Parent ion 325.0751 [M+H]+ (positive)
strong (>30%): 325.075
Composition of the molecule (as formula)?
C16H12N4O2S
Putative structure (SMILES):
O=C(O)CSc1nnc2n(-c3ccccc3)c3ccccc3n12
Instrument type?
Orbitrap ID-X
Energy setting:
NCE 15
